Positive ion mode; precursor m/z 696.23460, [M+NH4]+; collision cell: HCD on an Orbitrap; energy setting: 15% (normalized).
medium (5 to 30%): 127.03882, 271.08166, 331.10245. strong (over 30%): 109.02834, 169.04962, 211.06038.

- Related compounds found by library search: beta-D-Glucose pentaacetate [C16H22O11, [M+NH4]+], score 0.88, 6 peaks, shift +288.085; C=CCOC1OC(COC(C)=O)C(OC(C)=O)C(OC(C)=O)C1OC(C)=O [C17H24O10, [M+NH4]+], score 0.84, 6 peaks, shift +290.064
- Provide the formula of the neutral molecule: C28H38O19
- Major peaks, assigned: 331.10245 C14H19O9+, 271.08166 C12H15O7+, 211.06038 C10H11O5+, 169.04962 C8H9O4+, 109.02834 C6H5O2+
- Class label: Organic oxygen compounds > Organooxygen compounds > Carbohydrates and carbohydrate conjugates
- Origin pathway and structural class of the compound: Carbohydrates / Saccharides / Disaccharides
- Inferred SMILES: CC(=O)OCC1OC(OC2(COC(C)=O)OC(COC(C)=O)C(OC(C)=O)C2OC(C)=O)C(OC(C)=O)C(OC(C)=O)C1OC(C)=O
- Record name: Sucrose octaacetate
- Organisms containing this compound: Planchonella vitiensis
